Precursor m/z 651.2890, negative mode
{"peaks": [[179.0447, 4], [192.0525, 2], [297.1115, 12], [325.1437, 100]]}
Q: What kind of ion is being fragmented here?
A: [2M-H]-
Q: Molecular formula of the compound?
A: C16H18N6O2
Q: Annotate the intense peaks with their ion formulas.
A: 297.1115 C14H13N6O2-
Q: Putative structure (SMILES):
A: Cn1c(=O)[nH]c(=O)c2nc(NCC3(c4ccccn4)CCC3)[nH]c21
Q: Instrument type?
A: Bruker timsTOF Pro 2
Q: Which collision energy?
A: stepped 20/40/60 eV
Q: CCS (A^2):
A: 245.4
